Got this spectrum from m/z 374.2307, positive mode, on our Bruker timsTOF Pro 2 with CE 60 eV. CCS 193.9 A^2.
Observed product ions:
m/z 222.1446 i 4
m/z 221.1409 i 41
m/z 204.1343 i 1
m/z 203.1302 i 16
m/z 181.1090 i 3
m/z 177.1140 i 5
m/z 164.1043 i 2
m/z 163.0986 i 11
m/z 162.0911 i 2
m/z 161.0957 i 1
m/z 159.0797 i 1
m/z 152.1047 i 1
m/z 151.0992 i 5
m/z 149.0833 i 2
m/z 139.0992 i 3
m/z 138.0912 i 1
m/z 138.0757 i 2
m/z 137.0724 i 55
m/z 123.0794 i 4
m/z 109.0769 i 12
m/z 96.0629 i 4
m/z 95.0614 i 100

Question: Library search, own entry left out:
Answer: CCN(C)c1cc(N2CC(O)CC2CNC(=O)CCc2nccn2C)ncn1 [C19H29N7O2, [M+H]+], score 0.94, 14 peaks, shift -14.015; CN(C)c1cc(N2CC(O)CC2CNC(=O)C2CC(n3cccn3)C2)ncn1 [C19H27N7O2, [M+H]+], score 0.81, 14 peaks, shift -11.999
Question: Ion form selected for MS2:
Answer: [M+H]+
Question: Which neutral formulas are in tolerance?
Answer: C18H27N7O2 (+2.1 ppm), C15H33F2N3O3S (+6.3 ppm), C15H31N7O2S (-6.9 ppm); 38 CHNOPSFCl formulas within 10 ppm
Question: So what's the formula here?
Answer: C18H27N7O2
Question: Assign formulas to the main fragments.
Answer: 221.1409 C11H17N4O+; 203.1302 C11H15N4+; 177.1140 C9H13N4+; 163.0986 C8H11N4+; 151.0992 C7H11N4+; 137.0724 C7H9N2O+; 109.0769 C6H9N2+; 95.0614 C5H7N2+
Question: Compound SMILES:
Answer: CN(C)c1cc(N2CC(O)CC2CNC(=O)CCc2nccn2C)ncn1
